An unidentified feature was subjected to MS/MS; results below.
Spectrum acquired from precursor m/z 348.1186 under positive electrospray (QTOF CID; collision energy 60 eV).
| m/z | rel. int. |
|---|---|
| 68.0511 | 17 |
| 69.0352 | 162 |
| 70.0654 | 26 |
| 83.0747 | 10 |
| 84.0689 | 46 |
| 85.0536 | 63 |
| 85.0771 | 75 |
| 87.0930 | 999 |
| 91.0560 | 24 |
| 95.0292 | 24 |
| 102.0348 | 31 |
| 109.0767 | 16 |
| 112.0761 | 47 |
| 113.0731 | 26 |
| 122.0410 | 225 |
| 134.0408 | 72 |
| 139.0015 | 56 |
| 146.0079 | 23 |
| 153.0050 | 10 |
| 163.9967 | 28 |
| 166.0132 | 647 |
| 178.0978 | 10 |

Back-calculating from [M+H]+, 348.1186 - 1.0073 yields a neutral mass of 347.1113 Da.
Considering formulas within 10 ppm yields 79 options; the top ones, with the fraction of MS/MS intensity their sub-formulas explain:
C14H19F2N3O3S -0.6 ppm, 100%
C17H18FN3O2S +2.7 ppm, 100%
C13H18FN3O7 -4.5 ppm, 99%
C9H14F5N7O2 -4.6 ppm, 97%
Both C17H18FN3O2S and C14H19F2N3O3S account for the product ions equally. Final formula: C17H18FN3O2S (+2.7 ppm, RDBE 10).
Candidate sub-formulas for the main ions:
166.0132 C8H5FNS+, loss of C9H14N2O2
122.0410 C7H5FN+, loss of C10H14N2O2S
87.0930 C4H11N2+, loss of C13H8FNO2S
85.0771 C4H9N2+, loss of C13H10FNO2S
69.0352 C4H5O+, loss of C13H14FN3OS
Result: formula C17H18FN3O2S, SMILES N#Cc1ccc(SCC(=O)N2CCN(C(=O)C3CC3)CC2)c(F)c1
